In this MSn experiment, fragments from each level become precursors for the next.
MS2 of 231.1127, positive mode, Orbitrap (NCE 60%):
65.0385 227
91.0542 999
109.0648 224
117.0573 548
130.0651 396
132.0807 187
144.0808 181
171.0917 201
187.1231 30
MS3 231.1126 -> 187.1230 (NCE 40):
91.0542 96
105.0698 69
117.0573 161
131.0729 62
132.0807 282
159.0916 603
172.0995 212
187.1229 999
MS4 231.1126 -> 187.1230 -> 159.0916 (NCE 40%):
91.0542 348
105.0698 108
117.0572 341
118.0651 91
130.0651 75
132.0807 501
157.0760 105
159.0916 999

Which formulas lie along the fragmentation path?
C13H15N2O2+ -(CO2)-> C12H15N2+ -(C2H4)-> C10H11N2+
ADDUCT: [M+H]+
FORMULA: C13H14N2O2
SMILES: c1ccc(C)cc1-n1ncc(C(=O)O)c1CC
